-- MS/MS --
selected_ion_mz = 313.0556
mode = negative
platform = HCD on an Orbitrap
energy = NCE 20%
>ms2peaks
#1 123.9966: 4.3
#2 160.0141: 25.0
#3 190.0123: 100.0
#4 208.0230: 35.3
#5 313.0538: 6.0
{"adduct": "[M-H]-", "candidate_formulas": "C11H17Cl2F5 (+0.4 ppm), C12H9F3N4O3 (+0.6 ppm), C9H14Cl2F2N6 (+1.2 ppm), C7H10ClF3N8O (+3.4 ppm); 36 CHNOPSFCl formulas within 5 ppm", "formula": "C12H9F3N4O3", "precursor_ion": "C12H8F3N4O3-", "fragments": "190.0123 C7H3F3NO2-, 160.0141 C7H3F3O-", "rdbe": "9", "smiles": "O=[N+]([O-])c1cc(C(F)(F)F)ccc1C(=O)Nc1ccn(C)n1"}
